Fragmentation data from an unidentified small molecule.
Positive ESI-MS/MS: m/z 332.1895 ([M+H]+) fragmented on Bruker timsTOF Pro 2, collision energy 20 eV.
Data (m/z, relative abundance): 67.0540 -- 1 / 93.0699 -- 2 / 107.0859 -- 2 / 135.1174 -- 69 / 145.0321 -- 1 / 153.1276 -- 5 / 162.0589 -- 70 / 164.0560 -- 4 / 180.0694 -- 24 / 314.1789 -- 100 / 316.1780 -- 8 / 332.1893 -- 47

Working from [M+H]+: M = 332.1895 - 1.0073 = 331.1822 Da.
10 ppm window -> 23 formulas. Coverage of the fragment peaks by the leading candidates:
C14H23F2N5O2 +0.7 ppm, 96%
C16H29NO4S +1.5 ppm, 96%
C17H22FN5O +4.2 ppm, 97%
On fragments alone C16H29NO4S and C17H22FN5O are a draw. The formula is C16H29NO4S (+1.5 ppm, RDBE 3).
With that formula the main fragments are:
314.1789 C16H28NO3S+, loss of water (H2O)
180.0694 C6H14NO3S+, loss of C10H16O
162.0589 C6H12NO2S+, loss of C10H18O2
153.1276 C10H17O+, loss of C6H13NO3S
135.1174 C10H15+, loss of C6H15NO4S
Rough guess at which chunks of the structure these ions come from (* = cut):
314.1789 *C1(CNC(=O)CCCC2CCCCC2)CCS(=O)(=O)CC1
180.0694 *NCC1(O)CCS(=O)(=O)CC1
162.0589 *NCC1(*)CCS(=O)(=O)CC1
153.1276 *C(=O)CCCC1CCCCC1
The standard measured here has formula C16H29NO4S and structure O=C(CCCC1CCCCC1)NCC1(O)CCS(=O)(=O)CC1.
